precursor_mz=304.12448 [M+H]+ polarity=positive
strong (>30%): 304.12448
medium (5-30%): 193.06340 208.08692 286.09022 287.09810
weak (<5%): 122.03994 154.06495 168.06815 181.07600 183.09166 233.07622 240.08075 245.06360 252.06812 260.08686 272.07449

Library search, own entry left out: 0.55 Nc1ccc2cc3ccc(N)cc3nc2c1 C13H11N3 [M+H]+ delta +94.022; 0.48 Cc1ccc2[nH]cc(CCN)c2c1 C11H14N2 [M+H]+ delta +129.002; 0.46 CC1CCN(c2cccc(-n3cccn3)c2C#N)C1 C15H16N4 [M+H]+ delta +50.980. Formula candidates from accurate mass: C19H14FN3 (+0.1 ppm), C11H15F6N3 (+0.6 ppm), C9H12F3N9 (+1.4 ppm), C9H21NO10 (+2.2 ppm), C10H20ClF2N3O3 (+3.6 ppm); 17 CHNOPSFCl formulas within 5 ppm. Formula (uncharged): C19H14FN3. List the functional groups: nitrile, benzene ring, pyridine, aryl fluoride. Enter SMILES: Cc1ccc(-c2cc(-c3ccc(F)cc3)nc(N)c2C#N)cc1. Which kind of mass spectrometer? Orbitrap ID-X. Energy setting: stepped or merged NCE 20/60.
